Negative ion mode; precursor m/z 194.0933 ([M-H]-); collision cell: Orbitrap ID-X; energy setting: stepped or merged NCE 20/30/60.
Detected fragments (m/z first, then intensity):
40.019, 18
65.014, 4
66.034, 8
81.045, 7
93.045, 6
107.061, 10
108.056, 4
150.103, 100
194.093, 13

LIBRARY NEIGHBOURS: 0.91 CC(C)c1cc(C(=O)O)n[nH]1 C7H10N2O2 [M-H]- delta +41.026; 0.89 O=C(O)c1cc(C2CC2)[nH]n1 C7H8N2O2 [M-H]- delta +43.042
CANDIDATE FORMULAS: C9H13N3O2 (-1.0 ppm)
FORMULA: C9H13N3O2
NEUTRAL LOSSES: CO2 (carbon dioxide) to 150.103
GROUPS: carboxylic acid; tertiary amine; pyrrolidine; pyrazole
SMILES: CN1CCCC1c1cc(C(=O)O)n[nH]1
